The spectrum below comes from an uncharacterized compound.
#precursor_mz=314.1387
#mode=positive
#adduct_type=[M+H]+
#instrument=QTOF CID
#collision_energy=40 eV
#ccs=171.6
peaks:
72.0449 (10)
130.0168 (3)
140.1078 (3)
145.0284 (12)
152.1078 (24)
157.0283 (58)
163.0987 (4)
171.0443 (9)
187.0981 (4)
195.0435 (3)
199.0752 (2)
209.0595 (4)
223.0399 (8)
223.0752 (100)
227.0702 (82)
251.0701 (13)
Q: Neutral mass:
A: 313.1306
Q: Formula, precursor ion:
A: C13H21ClN5O2+
Q: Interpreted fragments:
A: 251.0701 C11H12ClN4O+, 227.0702 C9H12ClN4O+, 223.0752 C10H12ClN4+, 223.0399 C9H8ClN4O+, 209.0595 C9H10ClN4+, 187.0981 C10H11N4+, 152.1078 C9H14NO+, 72.0449 C3H6NO+
Q: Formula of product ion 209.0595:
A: C9H10ClN4+
Q: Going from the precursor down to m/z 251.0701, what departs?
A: C2H9NO
Q: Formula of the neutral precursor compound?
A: C13H20ClN5O2
Q: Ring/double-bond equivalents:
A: 6
Q: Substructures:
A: amide, alcohol, piperidine, pyrimidine, aryl chloride
Q: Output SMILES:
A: CN(C)C(=O)CC1(O)CCCN(c2ncnc(N)c2Cl)C1
